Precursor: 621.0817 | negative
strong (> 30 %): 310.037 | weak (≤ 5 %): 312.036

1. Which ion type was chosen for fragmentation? [2M-H]-
2. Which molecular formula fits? C11H12F3NO4S
3. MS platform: Bruker timsTOF Pro 2
4. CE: 20 eV
5. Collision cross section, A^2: 216.9
